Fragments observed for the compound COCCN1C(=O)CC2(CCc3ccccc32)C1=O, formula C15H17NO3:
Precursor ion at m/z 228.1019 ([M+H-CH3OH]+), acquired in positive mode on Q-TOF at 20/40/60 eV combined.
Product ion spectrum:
72.0448 41 [C3H6NO+]
89.0389 34 [C7H5+]
115.0547 1000 [C9H7+]
127.0544 205 [C10H7+]
128.0622 561 [C10H8+]
129.0702 522 [C10H9+]
143.0498 274 [C10H7O+]
157.0658 336 [C11H9O+]
186.0918 698 [C12H12NO+]
200.1073 249 [C13H14NO+]
201.0907 48 [C13H13O2+]
228.1022 724 [C14H14NO2+]
CCS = 148.2
